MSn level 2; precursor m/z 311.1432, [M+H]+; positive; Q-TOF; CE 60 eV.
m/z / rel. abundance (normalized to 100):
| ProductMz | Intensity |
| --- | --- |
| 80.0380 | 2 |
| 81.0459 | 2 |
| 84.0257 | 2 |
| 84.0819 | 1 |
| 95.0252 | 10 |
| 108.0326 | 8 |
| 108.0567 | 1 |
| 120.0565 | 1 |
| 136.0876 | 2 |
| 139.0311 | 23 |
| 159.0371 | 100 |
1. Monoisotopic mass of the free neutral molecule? 310.1354
2. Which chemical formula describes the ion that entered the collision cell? C13H17F2N6O+
3. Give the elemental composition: C13H16F2N6O
4. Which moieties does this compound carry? amide; piperidine; pyrazole
5. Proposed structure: O=C(c1ccn(CC(F)F)n1)N1CCCCC1c1nc[nH]n1
